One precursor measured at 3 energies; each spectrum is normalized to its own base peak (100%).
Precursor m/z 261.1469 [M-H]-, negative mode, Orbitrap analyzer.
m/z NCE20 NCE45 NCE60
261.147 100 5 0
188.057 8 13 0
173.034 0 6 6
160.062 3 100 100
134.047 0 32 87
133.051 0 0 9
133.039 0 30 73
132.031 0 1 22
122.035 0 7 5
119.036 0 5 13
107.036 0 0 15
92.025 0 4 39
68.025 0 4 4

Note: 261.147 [C12H17N6O-] is the top peak at low CE, replaced by 160.062 [C7H6N5-] once the energy is high.
Formula	C12H18N6O
Smiles	CC(Nc1ncnc2nc[nH]c12)C(=O)NC(C)(C)C
